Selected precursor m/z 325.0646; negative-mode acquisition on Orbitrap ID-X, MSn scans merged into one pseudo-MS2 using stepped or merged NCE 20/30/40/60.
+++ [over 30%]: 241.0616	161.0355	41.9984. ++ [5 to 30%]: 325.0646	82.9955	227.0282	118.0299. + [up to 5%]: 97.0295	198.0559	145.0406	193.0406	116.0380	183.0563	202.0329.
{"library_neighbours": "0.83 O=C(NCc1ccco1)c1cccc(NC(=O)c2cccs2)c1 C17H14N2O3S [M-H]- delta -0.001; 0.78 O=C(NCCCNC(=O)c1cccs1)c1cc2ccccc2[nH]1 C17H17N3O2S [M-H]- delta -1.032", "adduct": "[M-H]-", "formula": "C17H14N2O3S", "fragments": "241.0616 C13H9N2O3-, 227.0282 C12H7N2OS-, 161.0355 C8H5N2O2-, 82.9955 C4H3S-, 41.9984 CNO-", "smiles": "O=C(Nc1ccccc1C(=O)NCc1ccco1)c1cccs1"}
